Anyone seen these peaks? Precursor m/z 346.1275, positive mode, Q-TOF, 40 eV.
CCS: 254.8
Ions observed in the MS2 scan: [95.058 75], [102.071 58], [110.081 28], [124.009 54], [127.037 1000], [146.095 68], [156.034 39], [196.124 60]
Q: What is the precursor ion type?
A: [M+H]+
Q: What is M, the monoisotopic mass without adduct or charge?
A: 345.1210
Q: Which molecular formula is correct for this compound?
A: C16H21F2NO3S
Q: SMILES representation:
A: C1CCCC1S(=O)(=O)CC(=O)NC(CC)c1cc(F)ccc1F
